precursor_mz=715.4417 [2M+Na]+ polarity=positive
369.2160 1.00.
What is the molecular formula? C20H30N2O3
Instrument: Bruker timsTOF Pro 2
Collision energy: 20 eV
Collision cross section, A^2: 269.3
